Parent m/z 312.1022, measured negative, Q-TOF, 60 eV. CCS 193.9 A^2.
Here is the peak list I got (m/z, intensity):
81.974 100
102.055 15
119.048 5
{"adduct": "[M-H]-", "formula": "C13H19N3O4S", "smiles": "CCN(CC(=O)O)C1CC(NC(=O)c2cc(OC)ns2)C1"}
